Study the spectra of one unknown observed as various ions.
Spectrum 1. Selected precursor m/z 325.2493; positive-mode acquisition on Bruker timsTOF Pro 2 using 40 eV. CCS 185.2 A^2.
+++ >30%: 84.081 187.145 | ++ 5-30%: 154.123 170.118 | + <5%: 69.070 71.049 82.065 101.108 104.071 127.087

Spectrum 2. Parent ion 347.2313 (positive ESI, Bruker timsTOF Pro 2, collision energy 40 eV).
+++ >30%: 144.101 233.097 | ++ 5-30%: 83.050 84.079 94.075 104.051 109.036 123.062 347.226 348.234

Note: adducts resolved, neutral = 324.2420 from 325.2493 as [M+H]+, 324.2421 from 347.2313 as [M+Na]+.
{"formula": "C18H32N2O3", "fragments": "from the [M+H]+ precursor, 187.145 C9H19N2O2+; 170.118 C9H16NO2+; 154.123 C9H16NO+; 101.108 C5H13N2+; 84.081 C5H10N+", "smiles": "CCCC(=O)N1CCC(NC(=O)C(CC)OC2CCCC2)CC1"}
